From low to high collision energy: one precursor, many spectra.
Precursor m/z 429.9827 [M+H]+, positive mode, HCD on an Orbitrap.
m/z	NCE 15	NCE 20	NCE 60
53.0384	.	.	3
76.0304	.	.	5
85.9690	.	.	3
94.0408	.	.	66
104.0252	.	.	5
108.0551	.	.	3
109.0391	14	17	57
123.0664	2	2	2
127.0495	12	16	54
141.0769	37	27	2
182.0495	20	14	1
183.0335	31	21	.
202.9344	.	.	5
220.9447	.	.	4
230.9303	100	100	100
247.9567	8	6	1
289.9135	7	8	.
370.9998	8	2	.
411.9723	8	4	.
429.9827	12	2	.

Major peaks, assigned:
230.9303 C7H4IO+; 183.0335 C6H7N4OS+; 182.0495 C6H8N5S+; 141.0769 C5H9N4O+; 109.0391 C5H5N2O+
Q: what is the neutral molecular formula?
C13H12IN5O2S
Inferred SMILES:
Cc1cc(C(=O)NNC(=S)NC(=O)c2ccccc2I)n[nH]1
